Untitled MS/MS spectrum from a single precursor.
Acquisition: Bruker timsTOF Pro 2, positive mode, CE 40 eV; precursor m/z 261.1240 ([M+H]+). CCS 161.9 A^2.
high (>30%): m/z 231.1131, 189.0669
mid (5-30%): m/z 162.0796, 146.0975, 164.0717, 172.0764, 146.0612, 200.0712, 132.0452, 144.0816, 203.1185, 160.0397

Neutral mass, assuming [M+H]+: 261.1240 - 1.0073 = 260.1167 Da.
Candidate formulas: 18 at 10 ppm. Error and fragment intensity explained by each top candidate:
C6H18ClFN6O2 +1.3 ppm, 67%
C14H16N2O3 +2.4 ppm, 100%
C9H17ClN6O +5.7 ppm, 80%
C8H17N6O2P +6.4 ppm, 95%
C7H13FN8O2 +8.4 ppm, 100%
Result: C14H16N2O3 (+2.4 ppm, RDBE 8). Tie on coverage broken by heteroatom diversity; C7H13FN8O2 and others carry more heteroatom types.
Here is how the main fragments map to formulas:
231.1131 C13H15N2O2+, loss of formaldehyde (CH2O)
200.0712 C12H10NO2+, loss of C2H7NO
189.0669 C10H9N2O2+, loss of C4H8O
172.0764 C11H10NO+, loss of C3H7NO2
162.0796 C9H10N2O+, loss of C5H7O2
146.0975 C10H12N+, loss of C4H5NO3
146.0612 C9H8NO+, loss of C5H9NO2
Formula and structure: C14H16N2O3; CN1Cc2c(NC(=O)C3(C)COC3)cccc2C1=O
